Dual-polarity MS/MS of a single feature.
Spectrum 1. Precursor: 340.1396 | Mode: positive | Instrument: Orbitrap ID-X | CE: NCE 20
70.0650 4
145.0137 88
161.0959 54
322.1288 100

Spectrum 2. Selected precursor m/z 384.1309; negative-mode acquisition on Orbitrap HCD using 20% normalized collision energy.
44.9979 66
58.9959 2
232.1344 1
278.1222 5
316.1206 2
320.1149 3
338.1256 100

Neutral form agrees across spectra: 339.1323 from 340.1396 as [M+H]+; 339.1327 from 384.1309 as [M+HCOO]-.
1. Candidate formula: C17H25NO2S2
2. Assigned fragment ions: from the [M+H]+ precursor, 322.1288 C17H24NOS2+; 161.0959 C11H13O+; 145.0137 C6H9S2+; 70.0650 C4H8N+
3. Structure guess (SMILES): CC(C)(C)c1ccc(C(=O)NCC2(O)CSCCSC2)cc1
